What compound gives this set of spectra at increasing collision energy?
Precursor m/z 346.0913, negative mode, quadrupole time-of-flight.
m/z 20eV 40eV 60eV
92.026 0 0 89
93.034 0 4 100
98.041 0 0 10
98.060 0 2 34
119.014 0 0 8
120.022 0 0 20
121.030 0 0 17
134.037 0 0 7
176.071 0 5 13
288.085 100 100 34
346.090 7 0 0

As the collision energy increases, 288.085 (C13H13F3NO3-) gives way to 93.034 (C6H5O-) as the dominant ion.
1. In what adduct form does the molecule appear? [M-H]-
2. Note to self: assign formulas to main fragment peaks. 288.085 C13H13F3NO3-; 176.071 C10H10NO2-; 120.022 C7H4O2-; 98.060 C5H8NO-; 93.034 C6H5O-; 92.026 C6H4O-
3. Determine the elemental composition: C15H16F3NO5
4. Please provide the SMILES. CC1(C(F)(F)F)CN(C(=O)c2ccc(OCC(=O)O)cc2)CCO1
